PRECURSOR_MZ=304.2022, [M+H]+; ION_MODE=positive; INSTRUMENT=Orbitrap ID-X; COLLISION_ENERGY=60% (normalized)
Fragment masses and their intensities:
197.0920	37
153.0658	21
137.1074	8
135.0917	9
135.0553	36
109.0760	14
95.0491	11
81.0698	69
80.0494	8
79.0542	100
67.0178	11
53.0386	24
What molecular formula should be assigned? C17H25N3O2. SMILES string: C1(C)Cc2c(nn(CC)c2C(=O)NCC=CC2CC2)C(C)O1.
